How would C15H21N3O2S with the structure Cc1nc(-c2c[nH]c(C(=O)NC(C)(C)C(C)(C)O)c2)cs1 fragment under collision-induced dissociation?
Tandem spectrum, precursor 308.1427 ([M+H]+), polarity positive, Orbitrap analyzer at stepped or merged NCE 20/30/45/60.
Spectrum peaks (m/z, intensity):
strong, > 30 %: 122.006 163.033 [C8H7N2S+] 191.027 [C9H7N2OS+] 290.132 [C15H20N3OS+] 308.142 [C15H22N3O2S+]
medium, 5–30 %: 100.112 [C6H14N+] 165.048 [C8H9N2S+] 208.054 [C9H10N3OS+]
